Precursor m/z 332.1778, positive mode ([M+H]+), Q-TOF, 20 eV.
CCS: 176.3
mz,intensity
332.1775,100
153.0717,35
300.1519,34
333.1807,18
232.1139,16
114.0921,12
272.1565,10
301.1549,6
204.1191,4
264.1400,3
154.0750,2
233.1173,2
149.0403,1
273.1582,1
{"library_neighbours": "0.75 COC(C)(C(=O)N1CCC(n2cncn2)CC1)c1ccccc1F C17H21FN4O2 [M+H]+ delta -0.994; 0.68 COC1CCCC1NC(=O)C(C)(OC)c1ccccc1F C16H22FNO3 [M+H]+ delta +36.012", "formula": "C18H22FN3O2", "fragments": "300.1519 C17H19FN3O+; 272.1565 C16H19FN3+; 232.1139 C14H15FNO+; 204.1191 C13H15FN+; 153.0717 C9H10FO+; 114.0921 C6H12NO+", "name": "2-(2-fluorophenyl)-1-[4-(1H-imidazol-1-yl)piperidin-1-yl]-2-methoxypropan-1-one", "smiles": "COC(C)(C(=O)N1CCC(n2ccnc2)CC1)c1ccccc1F"}
